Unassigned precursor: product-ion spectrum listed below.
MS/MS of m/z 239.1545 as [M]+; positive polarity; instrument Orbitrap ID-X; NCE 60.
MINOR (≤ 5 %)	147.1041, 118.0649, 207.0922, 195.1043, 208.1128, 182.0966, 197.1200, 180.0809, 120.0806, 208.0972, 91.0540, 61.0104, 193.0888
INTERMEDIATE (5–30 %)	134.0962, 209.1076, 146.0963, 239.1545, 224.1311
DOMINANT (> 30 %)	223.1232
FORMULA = C16H19N2+
GROUPS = aniline nitrogen; benzene ring; pyridine
SMILES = CN(C)c1ccc(C=Cc2cccc[n+]2C)cc1
NAME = N,N-dimethyl-4-[2-(1-methylpyridin-1-ium-2-yl)ethenyl]aniline
